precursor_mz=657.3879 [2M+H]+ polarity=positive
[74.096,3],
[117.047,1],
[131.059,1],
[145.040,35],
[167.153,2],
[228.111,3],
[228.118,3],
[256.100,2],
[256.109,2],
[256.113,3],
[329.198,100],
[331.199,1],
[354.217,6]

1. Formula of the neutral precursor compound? C18H24N4O2
2. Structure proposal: CC(C)N(C)C(=O)C1CCN(C(=O)c2cccc3[nH]ncc23)CC1
3. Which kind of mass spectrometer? Bruker timsTOF Pro 2
4. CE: 20/40/60 eV combined
5. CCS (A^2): 266.4
